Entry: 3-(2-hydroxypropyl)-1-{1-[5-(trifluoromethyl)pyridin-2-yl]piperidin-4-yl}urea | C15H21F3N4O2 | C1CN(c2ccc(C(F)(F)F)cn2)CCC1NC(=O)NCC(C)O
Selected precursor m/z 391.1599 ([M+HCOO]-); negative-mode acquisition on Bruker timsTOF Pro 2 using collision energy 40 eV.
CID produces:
dominant [over 30%]: 100.0396; 161.0340; 244.1076. intermediate [5 to 30%]: 70.0664; 117.0679. minor [up to 5%]: 72.0471; 162.0270; 270.0865.
